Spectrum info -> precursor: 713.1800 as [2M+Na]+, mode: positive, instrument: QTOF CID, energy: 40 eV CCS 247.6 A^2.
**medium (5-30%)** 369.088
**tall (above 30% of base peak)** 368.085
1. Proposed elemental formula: C14H17F2N3O3S
